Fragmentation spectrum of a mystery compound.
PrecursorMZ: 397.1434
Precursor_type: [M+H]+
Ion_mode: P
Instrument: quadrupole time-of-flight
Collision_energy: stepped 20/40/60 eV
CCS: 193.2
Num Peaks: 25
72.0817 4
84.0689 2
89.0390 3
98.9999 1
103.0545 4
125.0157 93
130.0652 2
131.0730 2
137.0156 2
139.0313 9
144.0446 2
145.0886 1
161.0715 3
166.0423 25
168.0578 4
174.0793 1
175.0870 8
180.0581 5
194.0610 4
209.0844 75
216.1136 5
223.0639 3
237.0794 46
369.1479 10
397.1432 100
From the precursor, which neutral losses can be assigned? CO (carbon monoxide) to 369.1479. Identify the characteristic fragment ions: 125.0157 = chlorobenzyl. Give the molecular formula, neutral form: C21H21ClN4O2. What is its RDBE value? 13. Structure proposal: Cn1c(CN2CCN(Cc3ccc(Cl)cc3)C(=O)C2)nc2ccccc2c1=O. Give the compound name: 2-({4-[(4-chlorophenyl)methyl]-3-oxopiperazin-1-yl}methyl)-3-methyl-3,4-dihydroquinazolin-4-one.
